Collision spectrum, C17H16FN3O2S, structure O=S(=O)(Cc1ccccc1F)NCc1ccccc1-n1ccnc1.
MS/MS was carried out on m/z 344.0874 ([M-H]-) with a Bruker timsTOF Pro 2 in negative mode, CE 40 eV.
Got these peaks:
(63.962 | 27); (77.966 | 7); (92.050 | 15); (104.050 | 3); (109.045 | 63); (116.050 | 23); (143.062 | 100); (144.059 | 3); (168.058 | 7); (170.072 | 26); (258.102 | 11)
